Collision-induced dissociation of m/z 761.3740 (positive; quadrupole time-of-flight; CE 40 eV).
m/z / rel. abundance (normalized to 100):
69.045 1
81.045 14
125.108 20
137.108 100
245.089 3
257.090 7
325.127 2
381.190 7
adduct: [2M+H]+
formula: C19H23F3N4O
smiles: CC(C)(C)n1cc(CNC2CCN(c3ccccc3C(F)(F)F)C2=O)cn1
